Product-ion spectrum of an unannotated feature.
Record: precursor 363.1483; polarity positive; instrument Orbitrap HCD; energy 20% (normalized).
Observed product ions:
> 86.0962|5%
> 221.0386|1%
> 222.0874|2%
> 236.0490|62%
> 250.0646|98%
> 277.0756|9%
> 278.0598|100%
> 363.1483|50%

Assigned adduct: [M+H]+. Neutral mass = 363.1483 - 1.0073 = 362.1410 Da.
Accurate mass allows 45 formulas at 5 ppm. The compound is C17H22N4O3S (-0.7 ppm, 9 rings plus double bonds).
Formulas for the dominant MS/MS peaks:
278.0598 C12H12N3O3S+, loss of C5H11N
277.0756 C12H13N4O2S+, loss of C5H10O
250.0646 C11H12N3O2S+, loss of C6H11NO
236.0490 C10H10N3O2S+, loss of C7H13NO
86.0962 C5H12N+, loss of C12H11N3O3S
Here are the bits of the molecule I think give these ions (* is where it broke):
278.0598 *C(=O)CSc1c(C)cnc2c1c(=O)n(C)c(=O)n2C
250.0646 *CSc1c(C)cnc2c1c(=O)n(C)c(=O)n2C
236.0490 *Sc1c(C)cnc2c1c(=O)n(C)c(=O)n2C
86.0962 *NC1CCCC1
In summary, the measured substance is Cc1cnc2c(c1SCC(=O)NC1CCCC1)c(=O)n(C)c(=O)n2C, of composition C17H22N4O3S.
